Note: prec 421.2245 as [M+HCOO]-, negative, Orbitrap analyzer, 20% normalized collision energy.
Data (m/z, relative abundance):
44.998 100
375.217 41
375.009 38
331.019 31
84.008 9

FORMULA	C23H28N4O
